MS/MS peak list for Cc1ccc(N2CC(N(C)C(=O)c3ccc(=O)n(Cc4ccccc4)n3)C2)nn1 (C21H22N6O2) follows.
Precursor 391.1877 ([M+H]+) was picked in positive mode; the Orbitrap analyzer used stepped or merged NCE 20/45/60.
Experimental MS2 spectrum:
391.188, 999 C21H23N6O2+ / 148.087, 962 C8H10N3+ / 91.054, 391 C7H7+ / 122.071, 57 C6H8N3+ / 121.076, 54 C7H9N2+ / 231.076, 47 / 93.044, 47 C5H5N2+ / 80.049, 35 C5H6N+ / 107.060, 30 C6H7N2+ / 185.082, 28 C10H9N4+ / 95.060, 27 C5H7N2+ / 133.063, 25 C7H7N3+
